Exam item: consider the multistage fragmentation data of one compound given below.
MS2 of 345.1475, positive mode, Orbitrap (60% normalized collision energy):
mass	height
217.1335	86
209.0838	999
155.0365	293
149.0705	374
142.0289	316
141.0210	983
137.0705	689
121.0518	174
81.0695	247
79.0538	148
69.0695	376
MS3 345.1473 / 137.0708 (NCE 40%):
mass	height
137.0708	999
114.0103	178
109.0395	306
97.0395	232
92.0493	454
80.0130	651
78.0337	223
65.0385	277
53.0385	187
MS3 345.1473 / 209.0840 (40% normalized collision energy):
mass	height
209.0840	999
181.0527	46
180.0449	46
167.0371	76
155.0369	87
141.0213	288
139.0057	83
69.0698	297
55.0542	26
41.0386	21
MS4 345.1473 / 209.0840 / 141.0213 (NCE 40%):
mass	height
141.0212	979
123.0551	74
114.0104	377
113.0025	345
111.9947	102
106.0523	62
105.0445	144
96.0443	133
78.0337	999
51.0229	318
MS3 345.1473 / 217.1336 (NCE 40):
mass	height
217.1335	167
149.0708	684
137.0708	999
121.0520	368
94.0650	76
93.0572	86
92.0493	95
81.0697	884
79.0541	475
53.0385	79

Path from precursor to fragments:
C18H22ClN4O+, minus C11H13ClN2 gives C7H9N2O+
C18H22ClN4O+, minus C7H8N2O gives C11H14ClN2+, minus C5H8 gives C6H6ClN2+
C18H22ClN4O+, minus C5H5ClN2 gives C13H17N2O+
Q: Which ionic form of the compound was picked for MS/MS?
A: [M+H]+
Q: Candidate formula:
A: C18H21ClN4O
Q: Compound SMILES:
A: O=c1ccc(C2CC2)nn1CC1CCN(c2ccncc2Cl)CC1
